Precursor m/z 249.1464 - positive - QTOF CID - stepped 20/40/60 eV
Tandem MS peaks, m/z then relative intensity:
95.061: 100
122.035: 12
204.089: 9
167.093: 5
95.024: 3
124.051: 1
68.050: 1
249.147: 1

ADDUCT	[M+H]+
FORMULA	C11H16N6O
FRAGMENTS	204.089 C9H10N5O+; 122.035 C5H4N3O+; 95.061 C5H7N2+
SMILES	CN(C)C(=O)c1cn[nH]c1NCc1ccnn1C
